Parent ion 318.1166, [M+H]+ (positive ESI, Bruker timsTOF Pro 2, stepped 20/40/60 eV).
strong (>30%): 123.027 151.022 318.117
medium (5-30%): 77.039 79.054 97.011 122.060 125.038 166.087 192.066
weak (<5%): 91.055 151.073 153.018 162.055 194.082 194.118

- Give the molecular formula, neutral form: C17H19NO3S
- Putative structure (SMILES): COc1cc(C)c(NC(=O)c2sccc2C2CC2)cc1OC
